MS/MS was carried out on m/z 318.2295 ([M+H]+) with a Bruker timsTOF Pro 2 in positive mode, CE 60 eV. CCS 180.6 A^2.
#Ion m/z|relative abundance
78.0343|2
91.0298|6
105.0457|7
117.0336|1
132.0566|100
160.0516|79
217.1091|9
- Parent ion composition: C17H28N5O+
- Precursor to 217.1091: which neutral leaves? C6H15N
- What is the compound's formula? C17H27N5O
- Structure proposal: CC(C)N(CCN(C)C(=O)c1cnc2c(c1)ncn2C)C(C)C
